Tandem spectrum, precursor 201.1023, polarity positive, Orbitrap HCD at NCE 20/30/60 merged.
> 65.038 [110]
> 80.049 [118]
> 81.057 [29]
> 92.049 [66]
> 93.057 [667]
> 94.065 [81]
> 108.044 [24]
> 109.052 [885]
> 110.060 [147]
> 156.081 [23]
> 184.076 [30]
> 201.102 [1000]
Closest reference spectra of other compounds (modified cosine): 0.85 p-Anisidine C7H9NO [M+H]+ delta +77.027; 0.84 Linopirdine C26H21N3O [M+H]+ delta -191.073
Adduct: [M+H]+
What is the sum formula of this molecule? C12H12N2O
Translate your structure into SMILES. Oc1ccccc1NCc1ccccn1
